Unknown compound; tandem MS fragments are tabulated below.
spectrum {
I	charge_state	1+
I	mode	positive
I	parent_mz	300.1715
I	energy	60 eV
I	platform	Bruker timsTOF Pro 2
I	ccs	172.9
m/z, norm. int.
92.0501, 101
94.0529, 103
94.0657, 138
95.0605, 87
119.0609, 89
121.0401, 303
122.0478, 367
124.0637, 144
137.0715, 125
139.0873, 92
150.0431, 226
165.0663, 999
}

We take [M+H]+, so the intact neutral weighs 300.1715 - 1.0073 = 299.1642 Da.
21 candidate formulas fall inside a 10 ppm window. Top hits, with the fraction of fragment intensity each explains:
C14H22FN3O3 -1.0 ppm, 100%
C17H21N3O2 +2.8 ppm, 100%
C9H26ClN7S -5.6 ppm, 70%
C12H22ClN7 +5.7 ppm, 89%
C14H25N3O2S -8.4 ppm, 100%
Fragment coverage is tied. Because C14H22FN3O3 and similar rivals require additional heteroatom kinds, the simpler C17H21N3O2 is chosen (+2.8 ppm; RDBE 9).
Explained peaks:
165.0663 C8H9N2O2+, loss of C9H13N
150.0431 C7H6N2O2+, loss of C10H16N
124.0637 C6H8N2O+, loss of C11H14NO
122.0478 C6H6N2O+, loss of C11H16NO
121.0401 C6H5N2O+, loss of C11H17NO
Give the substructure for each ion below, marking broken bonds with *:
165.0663 *C(=O)Nc1cn(C)c(=O)cc1C
Match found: C17H21N3O2 / Cc1ccc(CCNC(=O)Nc2cn(C)c(=O)cc2C)cc1
